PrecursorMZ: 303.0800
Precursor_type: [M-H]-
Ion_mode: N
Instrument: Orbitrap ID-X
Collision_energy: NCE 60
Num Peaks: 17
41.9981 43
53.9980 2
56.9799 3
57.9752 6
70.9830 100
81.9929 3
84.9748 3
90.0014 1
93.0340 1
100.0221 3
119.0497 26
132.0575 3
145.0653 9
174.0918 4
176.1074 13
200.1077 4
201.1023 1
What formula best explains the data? C15H16N2O3S. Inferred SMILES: O=C(c1csc(=O)[nH]1)N1CCC(c2ccc(O)cc2)CC1.
